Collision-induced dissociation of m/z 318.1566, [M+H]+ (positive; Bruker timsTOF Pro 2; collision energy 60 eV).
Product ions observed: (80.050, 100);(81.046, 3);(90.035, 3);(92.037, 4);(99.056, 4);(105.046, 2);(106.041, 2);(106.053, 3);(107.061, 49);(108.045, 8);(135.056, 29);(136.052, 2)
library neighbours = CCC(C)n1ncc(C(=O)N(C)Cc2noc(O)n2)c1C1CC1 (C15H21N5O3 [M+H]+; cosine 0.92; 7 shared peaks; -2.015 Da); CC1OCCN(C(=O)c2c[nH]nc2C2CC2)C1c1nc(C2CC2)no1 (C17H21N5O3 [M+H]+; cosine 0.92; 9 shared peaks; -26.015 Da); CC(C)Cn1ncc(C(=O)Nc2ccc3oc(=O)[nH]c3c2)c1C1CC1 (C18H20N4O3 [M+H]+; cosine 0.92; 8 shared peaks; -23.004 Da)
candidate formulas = C8H25ClN7O2P (-0.8 ppm), C15H19N5O3 (+1.7 ppm), C10H20ClN9O (+4.4 ppm), C9H20N9O2P (+4.9 ppm), C10H25FN3O5P (-7.1 ppm); 31 CHNOPSFCl formulas within 10 ppm
formula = C15H19N5O3
precursor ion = C15H20N5O3+
groups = amide, pyrazole
smiles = Cn1cc(OC2COCC2NC(=O)c2c[nH]nc2C2CC2)cn1
